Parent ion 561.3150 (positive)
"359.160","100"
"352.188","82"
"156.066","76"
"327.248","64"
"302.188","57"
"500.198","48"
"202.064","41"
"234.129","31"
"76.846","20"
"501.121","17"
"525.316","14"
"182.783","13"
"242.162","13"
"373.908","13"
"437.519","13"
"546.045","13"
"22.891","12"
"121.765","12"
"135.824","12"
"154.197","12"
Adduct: [2M+H]+
Neutral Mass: 280.1535
Formula: C13H20N4O3
Rdbe: 6
Name: N-{[1-(hydroxymethyl)-6-azaspiro[2.5]octan-1-yl]methyl}-5-methyl-1,2,4-oxadiazole-3-carboxamide
Smiles: Cc1nc(C(=O)NCC2(CO)CC23CCNCC3)no1
Instrument: Bruker timsTOF Pro 2
Collision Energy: 20/40/60 eV combined
Ccs: 233.2
